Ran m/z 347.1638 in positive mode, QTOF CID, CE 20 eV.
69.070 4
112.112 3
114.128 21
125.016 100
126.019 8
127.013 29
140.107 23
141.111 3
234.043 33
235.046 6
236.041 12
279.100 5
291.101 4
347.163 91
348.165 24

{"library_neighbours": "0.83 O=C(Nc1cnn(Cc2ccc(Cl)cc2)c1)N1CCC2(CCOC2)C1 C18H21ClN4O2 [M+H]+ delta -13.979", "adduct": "[M+H]+", "formula": "C18H23ClN4O", "fragments": "234.043 C11H9ClN3O+, 140.107 C8H14NO+, 125.016 C7H6Cl+", "smiles": "CCN(CCC1CC1)C(=O)Nc1cnn(Cc2ccc(Cl)cc2)c1"}
